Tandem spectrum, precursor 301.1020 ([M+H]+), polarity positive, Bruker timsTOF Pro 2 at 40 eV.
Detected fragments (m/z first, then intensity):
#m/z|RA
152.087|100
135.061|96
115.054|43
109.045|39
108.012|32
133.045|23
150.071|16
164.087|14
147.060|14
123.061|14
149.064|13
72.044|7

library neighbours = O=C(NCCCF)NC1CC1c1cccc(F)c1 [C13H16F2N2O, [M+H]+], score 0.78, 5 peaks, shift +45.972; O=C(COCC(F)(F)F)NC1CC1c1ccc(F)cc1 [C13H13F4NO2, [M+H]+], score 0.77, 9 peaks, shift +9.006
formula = C13H17FN2O3S
fragments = 152.087 C9H11FN+, 135.061 C9H8F+, 115.054 C9H7+
smiles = CN(C)S(=O)(=O)CC(=O)NC1CC1c1cccc(F)c1
name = 2-(dimethylsulfamoyl)-N-[2-(3-fluorophenyl)cyclopropyl]acetamide
